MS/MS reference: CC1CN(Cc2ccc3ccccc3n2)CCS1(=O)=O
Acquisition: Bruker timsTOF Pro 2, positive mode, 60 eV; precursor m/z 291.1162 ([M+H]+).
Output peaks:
115.0547	100
116.0500	43
140.0498	38
142.0655	30
130.0656	19
89.0392	11
162.0588	2
CCS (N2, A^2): 163.4
